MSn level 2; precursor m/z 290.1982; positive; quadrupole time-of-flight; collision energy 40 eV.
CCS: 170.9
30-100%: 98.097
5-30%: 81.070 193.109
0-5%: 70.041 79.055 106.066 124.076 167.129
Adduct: [M+H]+
Formula: C15H23N5O
Groups: urea; piperidine
Smiles: O=C(NC1CC=CCC1)N1CCC(Cn2cncn2)CC1
Name: N-(cyclohex-3-en-1-yl)-4-[(1H-1,2,4-triazol-1-yl)methyl]piperidine-1-carboxamide
